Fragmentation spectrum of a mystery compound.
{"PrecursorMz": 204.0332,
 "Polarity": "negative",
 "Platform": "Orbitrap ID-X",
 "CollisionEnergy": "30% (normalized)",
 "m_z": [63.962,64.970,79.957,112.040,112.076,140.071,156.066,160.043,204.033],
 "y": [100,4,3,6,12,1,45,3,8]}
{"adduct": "[M-H]-", "neutral_mass": "205.0409", "fragments": "112.076 C6H10NO-; 112.040 C5H6NO2-; 63.962 O2S-", "formula": "C7H11NO4S", "groups": "carboxylic acid; sulfonamide; pyrrolidine", "smiles": "O=C(O)C12CCCN1S(=O)(=O)CC2"}
